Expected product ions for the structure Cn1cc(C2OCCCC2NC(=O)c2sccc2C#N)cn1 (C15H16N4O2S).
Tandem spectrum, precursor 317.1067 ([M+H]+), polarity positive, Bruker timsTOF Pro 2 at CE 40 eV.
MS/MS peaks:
68.049 3 <C4H6N+>
83.049 6 <C5H7O+>
83.060 8 <C4H7N2+>
95.061 100 <C5H7N2+>
99.068 5
109.077 33 <C6H9N2+>
121.077 5 <C7H9N2+>
123.055 6 <C6H7N2O+>
124.054 4
124.076 5 <C7H10NO+>
135.986 82 <C6H2NOS+>
137.071 36 <C7H9N2O+>
145.073 5
147.089 6
153.013 14 <C6H5N2OS+>
163.114 4
165.102 67 <C9H13N2O+>
172.022 9
217.046 7
235.053 5 <C11H11N2O2S+>
